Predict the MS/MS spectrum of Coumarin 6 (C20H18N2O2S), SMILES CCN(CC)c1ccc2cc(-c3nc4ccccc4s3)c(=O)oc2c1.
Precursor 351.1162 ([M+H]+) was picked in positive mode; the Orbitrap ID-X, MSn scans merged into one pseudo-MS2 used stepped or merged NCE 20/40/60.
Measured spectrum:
+++, 30-100%: [351.116 307.054 251.040 223.045]
++, 5-30%: [321.070 293.051 279.059 263.064 236.053 234.037 224.053 222.037 190.065 109.011]
+, 0-5%: [279.035 250.032 195.026 178.065 131.049 121.011]
